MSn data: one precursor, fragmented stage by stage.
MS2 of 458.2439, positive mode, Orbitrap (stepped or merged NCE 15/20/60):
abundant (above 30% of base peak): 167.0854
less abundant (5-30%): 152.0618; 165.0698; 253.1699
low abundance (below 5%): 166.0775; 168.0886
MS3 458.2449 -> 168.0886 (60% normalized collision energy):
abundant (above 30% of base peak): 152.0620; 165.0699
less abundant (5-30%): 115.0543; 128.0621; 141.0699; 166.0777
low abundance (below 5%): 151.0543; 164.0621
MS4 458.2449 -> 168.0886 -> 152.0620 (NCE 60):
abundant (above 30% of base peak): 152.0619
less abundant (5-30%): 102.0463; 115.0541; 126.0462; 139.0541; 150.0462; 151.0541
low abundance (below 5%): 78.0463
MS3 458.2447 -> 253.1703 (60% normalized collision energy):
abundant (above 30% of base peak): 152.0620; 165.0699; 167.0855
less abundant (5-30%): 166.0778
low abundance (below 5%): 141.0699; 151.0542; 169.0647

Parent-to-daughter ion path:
C28H32N3O3+ -(C20H20NO)-> C8H12N2O2+
C28H32N3O3+ -(C11H11NO3)-> C17H21N2+
adduct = [M+H]+
formula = C28H31N3O3
smiles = COC(=O)C(Cc1ccccc1)NC(=O)N1CCN(C(c2ccccc2)c2ccccc2)CC1
